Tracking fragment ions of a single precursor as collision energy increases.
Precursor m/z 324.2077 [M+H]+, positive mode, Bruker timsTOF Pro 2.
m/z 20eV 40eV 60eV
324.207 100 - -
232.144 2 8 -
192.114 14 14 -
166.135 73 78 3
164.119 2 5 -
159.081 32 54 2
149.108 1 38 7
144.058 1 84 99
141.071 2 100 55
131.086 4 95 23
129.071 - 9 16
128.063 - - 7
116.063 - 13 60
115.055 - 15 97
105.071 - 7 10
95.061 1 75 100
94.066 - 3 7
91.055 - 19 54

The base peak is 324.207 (C20H26N3O+) when the collision energy is low and 95.061 (C5H7N2+) when it is high.
FRAGMENTS: 192.114 C10H14N3O+; 166.135 C9H16N3+; 159.081 C11H11O+; 149.108 C9H13N2+; 144.058 C8H6N3+; 141.071 C11H9+; 131.086 C10H11+; 129.071 C10H9+
FORMULA: C20H25N3O
SMILES: Cc1ccccc1C1CC1C(=O)N1CCC(Cc2cnn(C)c2)C1
